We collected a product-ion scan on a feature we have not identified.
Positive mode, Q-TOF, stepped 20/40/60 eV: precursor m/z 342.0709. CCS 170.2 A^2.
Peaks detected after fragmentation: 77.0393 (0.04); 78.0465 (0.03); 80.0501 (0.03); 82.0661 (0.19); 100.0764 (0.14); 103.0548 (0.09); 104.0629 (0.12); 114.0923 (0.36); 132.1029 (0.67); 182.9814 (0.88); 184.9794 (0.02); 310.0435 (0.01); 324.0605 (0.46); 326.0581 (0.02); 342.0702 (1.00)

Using [M+H]+, the arithmetic 342.0709 - 1.0073 gives 341.0636 Da for M.
The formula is C15H20BrNO3 (+2.8 ppm, RDBE 6).
Proposed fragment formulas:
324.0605 C15H19BrNO2+, loss of water (H2O)
182.9814 C8H8Br+, loss of C7H13NO3
132.1029 C6H14NO2+, loss of C9H7BrO
114.0923 C6H12NO+, loss of C9H9BrO2
104.0629 C8H8+, loss of C7H13BrNO3
100.0764 C5H10NO+, loss of C10H11BrO2
82.0661 C5H8N+, loss of C10H13BrO3
We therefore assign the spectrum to COC1CC(CO)N(C(=O)Cc2ccc(C)c(Br)c2)C1, a compound of formula C15H20BrNO3.
